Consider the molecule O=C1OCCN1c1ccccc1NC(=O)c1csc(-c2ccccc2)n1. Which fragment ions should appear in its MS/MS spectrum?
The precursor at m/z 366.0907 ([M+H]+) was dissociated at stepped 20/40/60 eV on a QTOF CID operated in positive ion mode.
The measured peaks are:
<pre>
116.050: 13% (C8H6N+)
160.022: 36% (C9H6NS+)
161.072: 20% (C9H9N2O+)
188.017: 100% (C10H6NOS+)
190.014: 6%
304.090: 14% (C18H14N3S+)
348.081: 7% (C19H14N3O2S+)
366.091: 32% (C19H16N3O3S+)
</pre>
